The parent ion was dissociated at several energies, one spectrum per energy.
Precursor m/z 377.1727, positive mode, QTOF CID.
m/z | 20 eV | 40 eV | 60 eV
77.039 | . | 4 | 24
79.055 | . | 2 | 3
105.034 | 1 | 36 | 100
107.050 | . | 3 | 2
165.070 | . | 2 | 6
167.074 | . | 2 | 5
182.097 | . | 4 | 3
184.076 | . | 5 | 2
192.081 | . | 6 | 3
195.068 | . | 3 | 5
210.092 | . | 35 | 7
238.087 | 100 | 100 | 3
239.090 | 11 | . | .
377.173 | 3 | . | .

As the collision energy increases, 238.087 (C15H12NO2+) gives way to 105.034 (C7H5O+) as the dominant ion.
1. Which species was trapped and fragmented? [M+H]+
2. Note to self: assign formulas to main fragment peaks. 238.087 C15H12NO2+; 210.092 C14H12NO+; 105.034 C7H5O+; 77.039 C6H5+
3. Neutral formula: C20H20N6O2
4. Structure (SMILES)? Cc1ccc(C(=O)NCc2nnnn2C2CC2)cc1NC(=O)c1ccccc1
